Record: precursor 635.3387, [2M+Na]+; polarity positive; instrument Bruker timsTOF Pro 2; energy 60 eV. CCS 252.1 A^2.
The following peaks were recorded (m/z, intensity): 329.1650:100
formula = C17H23FN2O2
